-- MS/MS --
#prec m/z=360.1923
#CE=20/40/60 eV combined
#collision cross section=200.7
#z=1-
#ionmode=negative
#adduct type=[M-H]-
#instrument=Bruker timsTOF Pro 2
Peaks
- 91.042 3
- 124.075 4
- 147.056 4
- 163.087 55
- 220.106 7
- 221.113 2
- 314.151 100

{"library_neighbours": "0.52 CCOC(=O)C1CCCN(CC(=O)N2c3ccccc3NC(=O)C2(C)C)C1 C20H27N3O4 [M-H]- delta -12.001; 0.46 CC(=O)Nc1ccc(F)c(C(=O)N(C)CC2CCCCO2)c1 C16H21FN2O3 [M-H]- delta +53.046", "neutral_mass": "361.2002", "formula": "C19H27N3O4", "precursor_ion": "C19H26N3O4-", "fragments": "314.151 C17H20N3O3-, 163.087 C9H11N2O-, 147.056 C8H7N2O-", "smiles": "CCOC(=O)C1CCCN(CC(=O)Nc2ccc(C(=O)N(C)C)cc2)C1"}
